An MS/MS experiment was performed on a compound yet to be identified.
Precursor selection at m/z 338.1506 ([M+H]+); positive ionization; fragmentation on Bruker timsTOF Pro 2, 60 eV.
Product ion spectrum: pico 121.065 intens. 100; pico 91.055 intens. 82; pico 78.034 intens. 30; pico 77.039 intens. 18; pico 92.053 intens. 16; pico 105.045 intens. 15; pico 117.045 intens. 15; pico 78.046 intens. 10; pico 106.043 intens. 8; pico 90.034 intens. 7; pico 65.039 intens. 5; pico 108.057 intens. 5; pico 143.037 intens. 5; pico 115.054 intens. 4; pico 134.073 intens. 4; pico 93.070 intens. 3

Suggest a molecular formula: C19H19N3O3
Functional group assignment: amide, methoxy, benzene ring, pyridine
Candidate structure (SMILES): COc1cccc(CC(C)NC(=O)c2cc(-c3ccccn3)no2)c1
